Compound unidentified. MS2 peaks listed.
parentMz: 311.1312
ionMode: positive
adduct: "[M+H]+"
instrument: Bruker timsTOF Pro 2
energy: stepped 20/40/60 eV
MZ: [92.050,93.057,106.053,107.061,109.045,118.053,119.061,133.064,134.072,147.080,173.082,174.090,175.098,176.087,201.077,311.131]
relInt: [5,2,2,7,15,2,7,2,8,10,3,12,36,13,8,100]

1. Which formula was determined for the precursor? C17H16FN4O+
2. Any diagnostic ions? 109.045 = fluorobenzyl
3. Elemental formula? C17H15FN4O
4. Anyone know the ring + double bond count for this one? 12
5. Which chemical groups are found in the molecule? amide, benzene ring, aryl fluoride
6. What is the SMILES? c1c(F)cccc1CC(=O)Nc1ccc(-c2nc(C)n[nH]2)cc1
